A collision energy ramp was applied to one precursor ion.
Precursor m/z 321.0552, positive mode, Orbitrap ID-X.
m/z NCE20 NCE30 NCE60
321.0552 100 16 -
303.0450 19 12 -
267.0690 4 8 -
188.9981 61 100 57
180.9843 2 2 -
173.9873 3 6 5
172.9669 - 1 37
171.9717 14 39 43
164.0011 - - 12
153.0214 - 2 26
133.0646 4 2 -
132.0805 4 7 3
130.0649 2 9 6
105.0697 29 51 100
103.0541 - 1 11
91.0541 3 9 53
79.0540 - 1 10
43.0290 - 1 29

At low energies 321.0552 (C16H15Cl2N2O+) dominates the spectrum; 105.0697 (C8H9+) does so at high energies.
adduct	[M+H]+
formula	C16H14Cl2N2O
smiles	O=C(CCc1ccccc1)NN=Cc1cccc(Cl)c1Cl
